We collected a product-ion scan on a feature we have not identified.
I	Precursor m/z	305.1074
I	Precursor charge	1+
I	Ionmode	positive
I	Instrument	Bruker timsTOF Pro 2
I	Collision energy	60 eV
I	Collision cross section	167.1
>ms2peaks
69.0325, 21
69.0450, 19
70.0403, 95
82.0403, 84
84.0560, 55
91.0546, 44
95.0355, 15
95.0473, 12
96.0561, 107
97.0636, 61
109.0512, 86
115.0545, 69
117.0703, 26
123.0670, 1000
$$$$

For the [M+H]+ case the neutral comes to 305.1074 - 1.0073 = 304.1001 Da.
formula_candidates=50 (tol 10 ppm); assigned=C14H16N4O2S; error=+2.4 ppm; rdbe=9
Peak-by-peak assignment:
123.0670 C5H7N4+, loss of C9H10O2S
115.0545 C9H7+, loss of C5H10N4O2S
109.0512 C4H5N4+, loss of C10H12O2S
96.0561 C4H6N3+, loss of C10H11NO2S
84.0560 C3H6N3+, loss of C11H11NO2S
82.0403 C3H4N3+, loss of C11H13NO2S
70.0403 C2H4N3+, loss of C12H13NO2S
Which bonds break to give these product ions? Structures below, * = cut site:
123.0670 *N1CCCn2ncnc21
115.0545 *c1ccc2c(c1)CCC2
96.0561 *CCn1ncnc1*
84.0560 *Cn1ncnc1*
Match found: C14H16N4O2S / O=S(=O)(c1ccc2c(c1)CCC2)N1CCCn2ncnc21
